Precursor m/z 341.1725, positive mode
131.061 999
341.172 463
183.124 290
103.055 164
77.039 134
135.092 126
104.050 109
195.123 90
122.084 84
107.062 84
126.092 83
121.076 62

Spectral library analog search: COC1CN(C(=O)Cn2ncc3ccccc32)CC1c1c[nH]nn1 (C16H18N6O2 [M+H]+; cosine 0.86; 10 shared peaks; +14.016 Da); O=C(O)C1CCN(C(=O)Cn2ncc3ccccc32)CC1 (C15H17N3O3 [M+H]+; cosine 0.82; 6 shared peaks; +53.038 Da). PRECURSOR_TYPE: [M+H]+. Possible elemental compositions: C17H20N6O2 (+1.3 ppm), C22H22F2O (+4.0 ppm), C13H28N2O6S (-4.7 ppm), C13H26ClFN4O3 (-7.4 ppm); 48 CHNOPSFCl formulas within 10 ppm. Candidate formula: C17H20N6O2. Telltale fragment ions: 77.039 = phenyl. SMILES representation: COC1CN(C(=O)Cn2ncc3ccccc32)CC1c1cn(C)nn1. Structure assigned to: 2-(1H-indazol-1-yl)-1-[(3S,4S)-3-methoxy-4-(1-methyl-1H-1,2,3-triazol-4-yl)pyrrolidin-1-yl]ethan-1-one. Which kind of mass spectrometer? Bruker timsTOF Pro 2. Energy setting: 20/40/60 eV combined. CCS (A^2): 178.5.
